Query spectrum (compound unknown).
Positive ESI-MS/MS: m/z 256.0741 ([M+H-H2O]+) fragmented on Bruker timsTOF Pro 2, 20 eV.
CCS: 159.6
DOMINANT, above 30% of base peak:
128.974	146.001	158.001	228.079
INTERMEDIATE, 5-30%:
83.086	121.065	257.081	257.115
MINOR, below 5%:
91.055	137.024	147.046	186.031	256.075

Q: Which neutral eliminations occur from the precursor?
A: CO (carbon monoxide) to 228.079
Q: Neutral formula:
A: C12H16ClNO4
Q: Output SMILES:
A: CCC(CC)(CNC(=O)c1ccc(Cl)o1)C(=O)O
